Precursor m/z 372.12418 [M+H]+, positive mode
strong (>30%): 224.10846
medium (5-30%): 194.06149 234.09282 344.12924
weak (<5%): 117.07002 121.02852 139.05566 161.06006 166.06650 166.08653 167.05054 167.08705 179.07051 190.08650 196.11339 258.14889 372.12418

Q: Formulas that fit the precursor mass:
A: C20H18FNO5 (0.0 ppm), C13H15F6N5O (-3.2 ppm), C15H18F5NO4 (+3.5 ppm); 52 CHNOPSFCl formulas within 5 ppm
Q: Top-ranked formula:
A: C20H18FNO5
Q: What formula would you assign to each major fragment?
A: 344.12924 C19H19FNO4+, 234.09282 C13H13FNO2+, 224.10846 C12H15FNO2+, 194.06149 C10H9FNO2+, 167.05054 C9H8FO2+, 161.06006 C10H9O2+
Q: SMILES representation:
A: CCC1Oc2ccccc2C(=O)N(CC(=O)c2cc(F)ccc2OC)C1=O
Q: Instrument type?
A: Orbitrap ID-X
Q: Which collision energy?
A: 20% (normalized)
